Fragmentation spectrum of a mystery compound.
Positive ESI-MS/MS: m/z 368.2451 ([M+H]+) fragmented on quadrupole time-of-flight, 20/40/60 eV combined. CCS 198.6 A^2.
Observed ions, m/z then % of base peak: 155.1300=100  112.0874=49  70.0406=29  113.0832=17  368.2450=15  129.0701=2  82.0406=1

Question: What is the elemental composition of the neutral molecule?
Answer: C21H29N5O
Question: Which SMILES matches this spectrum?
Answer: CC(C)n1cnnc1CN(C)C(=O)NC1C2CCC1Cc1ccccc1C2
